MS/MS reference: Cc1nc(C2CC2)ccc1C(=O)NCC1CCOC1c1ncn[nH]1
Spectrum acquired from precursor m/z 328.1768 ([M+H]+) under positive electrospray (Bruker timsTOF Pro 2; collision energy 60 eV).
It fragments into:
• 104.051 → 8 [C7H6N+]
• 105.070 → 18
• 115.055 → 13 [C9H7+]
• 117.058 → 100 [C8H7N+]
• 130.066 → 15 [C9H8N+]
• 131.073 → 21 [C9H9N+]
• 132.081 → 52 [C9H10N+]
• 160.076 → 12 [C10H10NO+]
Ion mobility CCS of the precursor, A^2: 181.9
